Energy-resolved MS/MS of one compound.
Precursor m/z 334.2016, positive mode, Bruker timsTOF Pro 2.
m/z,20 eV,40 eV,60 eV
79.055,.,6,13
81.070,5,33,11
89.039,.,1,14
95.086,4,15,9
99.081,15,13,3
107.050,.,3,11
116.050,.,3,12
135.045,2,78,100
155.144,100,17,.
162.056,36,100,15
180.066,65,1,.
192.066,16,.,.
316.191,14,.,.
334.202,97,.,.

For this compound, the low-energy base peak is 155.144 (C10H19O+) and the high-energy base peak is 135.045 (C8H7O2+).
ADDUCT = [M+H]+
FRAGMENTS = 316.191 C19H26NO3+; 192.066 C10H10NO3+; 180.066 C9H10NO3+; 162.056 C9H8NO2+; 155.144 C10H19O+; 135.045 C8H7O2+; 116.050 C8H6N+; 107.050 C7H7O+
FORMULA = C19H27NO4
SMILES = CC(C)(C)C1OCCCC1CNC(=O)Cc1cccc(C(=O)O)c1
